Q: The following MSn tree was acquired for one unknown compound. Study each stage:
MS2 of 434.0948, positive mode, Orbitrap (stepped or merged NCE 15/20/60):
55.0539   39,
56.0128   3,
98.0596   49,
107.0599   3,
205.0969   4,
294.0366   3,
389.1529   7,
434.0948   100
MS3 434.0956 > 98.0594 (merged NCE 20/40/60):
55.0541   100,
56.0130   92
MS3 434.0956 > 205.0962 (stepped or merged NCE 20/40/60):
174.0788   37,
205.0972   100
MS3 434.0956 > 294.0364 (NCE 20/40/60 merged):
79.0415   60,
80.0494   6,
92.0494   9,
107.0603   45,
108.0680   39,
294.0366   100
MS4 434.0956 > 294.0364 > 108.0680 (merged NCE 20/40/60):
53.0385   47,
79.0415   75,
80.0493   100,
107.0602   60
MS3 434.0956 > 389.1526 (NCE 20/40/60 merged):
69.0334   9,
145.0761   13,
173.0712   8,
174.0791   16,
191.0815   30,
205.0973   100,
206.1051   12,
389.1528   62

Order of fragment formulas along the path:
C18H20N5O4S2+ -(C13H12N4O3S2)-> C5H8NO+
ADDUCT: [M+H]+
FORMULA: C18H19N5O4S2
SMILES: Cc1sc(-c2nnc(C(=O)N3CCCC3)o2)cc1S(=O)(=O)NCc1cccnc1
NAME: 2-METHYL-N-[(PYRIDIN-3-YL)METHYL]-5-[5-(PYRROLIDINE-1-CARBONYL)-1,3,4-OXADIAZOL-2-YL]THIOPHENE-3-SULFONAMIDE
